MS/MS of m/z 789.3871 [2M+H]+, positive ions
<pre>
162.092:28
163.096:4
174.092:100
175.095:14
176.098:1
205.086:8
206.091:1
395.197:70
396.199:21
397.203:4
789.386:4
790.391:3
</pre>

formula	C23H26N2O4
smiles	O=C(NCc1ccc(N2CCCC2=O)cc1)c1ccc(OCC2CCCO2)cc1
instrument	Bruker timsTOF Pro 2
collision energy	20/40/60 eV combined
ccs	280.0
